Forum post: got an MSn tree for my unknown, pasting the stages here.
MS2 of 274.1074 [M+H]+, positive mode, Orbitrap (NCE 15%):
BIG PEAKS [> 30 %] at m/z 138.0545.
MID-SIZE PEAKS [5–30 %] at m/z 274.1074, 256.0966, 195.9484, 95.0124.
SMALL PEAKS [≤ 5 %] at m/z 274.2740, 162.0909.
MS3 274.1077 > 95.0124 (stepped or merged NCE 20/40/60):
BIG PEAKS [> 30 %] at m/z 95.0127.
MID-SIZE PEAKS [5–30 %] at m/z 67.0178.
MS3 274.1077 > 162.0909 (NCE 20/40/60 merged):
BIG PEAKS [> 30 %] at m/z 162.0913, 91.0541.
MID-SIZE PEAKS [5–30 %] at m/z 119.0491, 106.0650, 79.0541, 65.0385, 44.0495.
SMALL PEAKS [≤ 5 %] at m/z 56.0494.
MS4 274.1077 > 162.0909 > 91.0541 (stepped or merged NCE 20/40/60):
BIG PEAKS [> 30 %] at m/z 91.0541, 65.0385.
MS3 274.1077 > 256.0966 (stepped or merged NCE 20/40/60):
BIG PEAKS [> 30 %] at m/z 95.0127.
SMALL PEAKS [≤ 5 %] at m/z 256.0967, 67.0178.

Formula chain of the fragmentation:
C15H16NO4+ -(C10H13NO2)-> C5H3O2+
C15H16NO4+ -(C5H4O3)-> C10H12NO+ -(C3H5NO)-> C7H7+
C15H16NO4+ -(H2O)-> C15H14NO3+
1. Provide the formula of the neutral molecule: C15H15NO4
2. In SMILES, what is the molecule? O=C(c1ccoc1)N1CCOc2ccccc2C1CO
